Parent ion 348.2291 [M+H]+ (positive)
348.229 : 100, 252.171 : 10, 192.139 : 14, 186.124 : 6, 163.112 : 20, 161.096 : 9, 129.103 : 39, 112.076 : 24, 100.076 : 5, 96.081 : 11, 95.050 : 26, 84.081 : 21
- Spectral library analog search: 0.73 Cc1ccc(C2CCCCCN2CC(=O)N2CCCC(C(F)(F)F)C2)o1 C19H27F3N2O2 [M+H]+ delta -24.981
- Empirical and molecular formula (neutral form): C19H29N3O3
- Main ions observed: 163.112 C11H15O+; 129.103 C6H13N2O+; 112.076 C6H10NO+; 95.050 C6H7O+; 84.081 C5H10N+
- Anyone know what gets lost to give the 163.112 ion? C8H15N3O2
- Structural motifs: amide; tertiary amine; piperidine; furan
- Name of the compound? 1-{2-[2-(5-methylfuran-2-yl)azepan-1-yl]acetyl}piperidine-3-carboxamide
- Give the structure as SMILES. Cc1ccc(C2CCCCCN2CC(=O)N2CCCC(C(N)=O)C2)o1
- MS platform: Bruker timsTOF Pro 2
- CE: stepped 20/40/60 eV
- Collision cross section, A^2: 183.3
